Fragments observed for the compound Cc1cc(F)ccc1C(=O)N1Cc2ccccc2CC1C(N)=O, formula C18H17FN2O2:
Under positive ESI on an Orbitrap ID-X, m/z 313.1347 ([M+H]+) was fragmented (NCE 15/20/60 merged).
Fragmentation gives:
109.0445:42 <C7H6F+>
125.0394:3 <C7H6FO+>
137.0395:100 <C8H6FO+>
268.1135:46 <C17H15FNO+>
296.1085:18 <C18H15FNO2+>
